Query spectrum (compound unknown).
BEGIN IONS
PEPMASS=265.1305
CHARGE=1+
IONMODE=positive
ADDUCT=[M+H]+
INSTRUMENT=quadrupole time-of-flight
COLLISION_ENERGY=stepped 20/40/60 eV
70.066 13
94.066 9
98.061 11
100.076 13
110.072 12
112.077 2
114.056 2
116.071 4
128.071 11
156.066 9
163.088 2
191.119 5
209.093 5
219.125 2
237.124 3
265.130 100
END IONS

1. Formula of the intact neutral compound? C12H16N4O3
2. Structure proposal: O=C(O)C1CCCN1C(=O)Cn1cc(C2CC2)nn1
